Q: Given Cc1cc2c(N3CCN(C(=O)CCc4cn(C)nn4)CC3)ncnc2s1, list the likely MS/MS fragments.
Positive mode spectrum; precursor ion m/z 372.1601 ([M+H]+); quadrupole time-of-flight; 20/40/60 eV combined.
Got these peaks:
68.0501 53
82.0658 66
110.0606 216
138.0665 1000
149.0172 161
165.0478 39
178.0440 75
190.0440 57
191.0494 36
192.0595 213
218.0751 595
219.0739 142
235.1017 177
303.1280 28
344.1545 236
372.1605 936
CCS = 177.0
